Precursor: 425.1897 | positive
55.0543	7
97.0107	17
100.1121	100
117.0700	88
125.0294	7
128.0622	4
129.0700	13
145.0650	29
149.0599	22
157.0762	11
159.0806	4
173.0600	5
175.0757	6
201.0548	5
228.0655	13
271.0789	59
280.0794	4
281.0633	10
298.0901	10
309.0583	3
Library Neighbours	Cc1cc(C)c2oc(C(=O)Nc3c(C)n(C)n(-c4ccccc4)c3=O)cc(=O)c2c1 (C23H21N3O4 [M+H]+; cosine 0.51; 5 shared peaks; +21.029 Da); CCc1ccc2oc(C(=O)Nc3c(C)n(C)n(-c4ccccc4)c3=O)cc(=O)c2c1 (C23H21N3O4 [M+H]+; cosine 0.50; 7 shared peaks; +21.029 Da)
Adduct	[M+H]+
Candidate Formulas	C24H28N2O3S (+0.8 ppm), C15H28F4N2O7 (-2.0 ppm), C24H31ClF2S (+5.0 ppm); 80 CHNOPSFCl formulas within 5 ppm
Formula	C24H28N2O3S
Precursor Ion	C24H29N2O3S+
Fragments	145.0650 C10H9O+; 117.0700 C9H9+; 100.1121 C6H14N+
Groups	amide, tertiary amine, benzene ring, thiophene
Smiles	C(=O)(NCC(c1cccs1)N1CCCCCC1)c1cc(=O)c2c(C)cc(C)cc2o1
Instrument	Orbitrap ID-X
Collision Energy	NCE 60%
